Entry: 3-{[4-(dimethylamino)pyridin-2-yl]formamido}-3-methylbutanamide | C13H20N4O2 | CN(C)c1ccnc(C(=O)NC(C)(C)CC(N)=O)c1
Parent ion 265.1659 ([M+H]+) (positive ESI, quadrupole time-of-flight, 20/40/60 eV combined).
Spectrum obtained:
mass = 79.042; i = 0.06; ion = C5H5N+
mass = 83.050; i = 0.04; ion = C5H7O+
mass = 94.066; i = 0.06
mass = 106.053; i = 0.13; ion = C6H6N2+
mass = 121.077; i = 1.00; ion = C7H9N2+
mass = 148.088; i = 0.08; ion = C8H10N3+
mass = 149.072; i = 0.11; ion = C8H9N2O+
mass = 166.098; i = 0.58; ion = C8H12N3O+
mass = 192.078; i = 0.14
mass = 206.130; i = 0.63; ion = C11H16N3O+
mass = 248.140; i = 0.51; ion = C13H18N3O2+
mass = 265.167; i = 0.49; ion = C13H21N4O2+
